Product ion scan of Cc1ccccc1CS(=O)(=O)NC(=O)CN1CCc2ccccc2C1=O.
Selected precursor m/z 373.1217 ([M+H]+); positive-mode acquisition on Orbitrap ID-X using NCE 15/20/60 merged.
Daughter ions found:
    79.054 3
    103.054 3
    105.070 49
    119.049 3
    130.065 8
    132.081 7
    145.052 5
    160.076 60
    188.071 100
